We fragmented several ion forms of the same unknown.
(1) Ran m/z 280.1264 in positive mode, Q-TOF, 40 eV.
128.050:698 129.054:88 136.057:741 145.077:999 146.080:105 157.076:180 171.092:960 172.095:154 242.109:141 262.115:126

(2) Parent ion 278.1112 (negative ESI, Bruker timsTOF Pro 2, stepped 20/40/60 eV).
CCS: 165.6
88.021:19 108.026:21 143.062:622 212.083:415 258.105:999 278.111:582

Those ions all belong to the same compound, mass 279.1191 from 280.1264 as [M+H]+, 279.1185 from 278.1112 as [M-H]-.
FORMULA	C14H15F2N3O
FRAGMENTS	from the [M-H]- precursor, 258.105 C14H13FN3O-; 212.083 C12H10N3O-; 143.062 C9H7N2-
SMILES	CC(F)(F)C(=O)NCCNc1ccc2ccccc2n1
